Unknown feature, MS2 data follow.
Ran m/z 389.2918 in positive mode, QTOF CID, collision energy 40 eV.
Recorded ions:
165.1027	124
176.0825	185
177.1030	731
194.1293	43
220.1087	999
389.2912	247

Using [M+H]+, the arithmetic 389.2918 - 1.0073 gives 388.2845 Da for M.
Entry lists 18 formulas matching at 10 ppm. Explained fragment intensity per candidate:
C22H36N4O2 +1.8 ppm, 100%
C20H41N2O3P -2.5 ppm, 59%
C17H37ClN8 +4.0 ppm, 100%
C20H35F3N4 +8.1 ppm, 59%
Both C22H36N4O2 and C17H37ClN8 annotate the same product ions, yet the formula is C22H36N4O2 (+1.8 ppm, RDBE 7).
Fragment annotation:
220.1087 C11H14N3O2+, loss of C11H23N
194.1293 C10H16N3O+, loss of C12H21NO
177.1030 C10H13N2O+, loss of C12H24N2O
176.0825 C9H10N3O+, loss of C13H27NO
165.1027 C9H13N2O+, loss of C13H24N2O
Portions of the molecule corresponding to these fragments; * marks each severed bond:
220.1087 *C(=O)NCc1ccc(N2CCOCC2)nc1
194.1293 *NCc1ccc(N2CCOCC2)nc1
177.1030 *Cc1ccc(N2CCOCC2)nc1
165.1027 *c1ccc(N2CCOCC2)nc1
Answer: C22H36N4O2, CC1CCC(C(C)C)C(CNC(=O)NCc2ccc(N3CCOCC3)nc2)C1
The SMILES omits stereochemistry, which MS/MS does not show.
